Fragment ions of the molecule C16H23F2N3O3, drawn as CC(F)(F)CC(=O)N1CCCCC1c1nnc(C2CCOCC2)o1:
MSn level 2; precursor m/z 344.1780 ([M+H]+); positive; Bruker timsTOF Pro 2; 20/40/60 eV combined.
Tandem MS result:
mz:84.082, y:1.000, ann:C5H10N+
mz:107.031, y:0.027, ann:C4H5F2O+
mz:109.077, y:0.088, ann:C6H9N2+
mz:155.082, y:0.492
mz:170.098, y:0.022
mz:190.105, y:0.644, ann:C9H14F2NO+
mz:324.173, y:0.039, ann:C16H23FN3O3+
mz:344.178, y:0.342, ann:C16H24F2N3O3+
Collision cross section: 178.6
